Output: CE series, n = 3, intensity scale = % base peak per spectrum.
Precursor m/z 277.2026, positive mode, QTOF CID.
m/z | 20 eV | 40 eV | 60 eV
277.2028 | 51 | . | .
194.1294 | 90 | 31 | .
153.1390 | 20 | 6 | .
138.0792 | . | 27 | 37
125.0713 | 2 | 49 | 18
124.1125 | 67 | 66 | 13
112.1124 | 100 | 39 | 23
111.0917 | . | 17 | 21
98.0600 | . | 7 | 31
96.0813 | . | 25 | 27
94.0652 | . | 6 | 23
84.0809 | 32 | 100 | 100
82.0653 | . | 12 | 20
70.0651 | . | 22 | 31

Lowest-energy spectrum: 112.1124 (C7H14N+) on top. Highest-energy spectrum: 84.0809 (C5H10N+) on top.
What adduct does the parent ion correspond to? [M+H]+
Fragment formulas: 194.1294 C10H16N3O+; 153.1390 C9H17N2+; 138.0792 C7H10N2O+; 125.0713 C6H9N2O+; 124.1125 C8H14N+; 112.1124 C7H14N+; 111.0917 C6H11N2+; 96.0813 C6H10N+
Molecular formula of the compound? C15H24N4O
Proposed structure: CCc1cc(O)nc(CN(CC2CCCN2)C2CC2)n1
